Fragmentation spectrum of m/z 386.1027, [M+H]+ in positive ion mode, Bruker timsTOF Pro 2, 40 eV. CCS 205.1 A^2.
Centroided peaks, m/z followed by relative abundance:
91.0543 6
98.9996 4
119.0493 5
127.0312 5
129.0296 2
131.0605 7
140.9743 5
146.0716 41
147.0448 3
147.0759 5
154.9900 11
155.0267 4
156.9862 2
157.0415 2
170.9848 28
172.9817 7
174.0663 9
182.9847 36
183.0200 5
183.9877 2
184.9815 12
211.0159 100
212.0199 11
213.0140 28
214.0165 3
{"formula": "C18H16ClN5O3", "smiles": "Cc1c(NC(=O)c2cc(Cl)c3c(c2)OCCCO3)cccc1-n1cnnn1"}
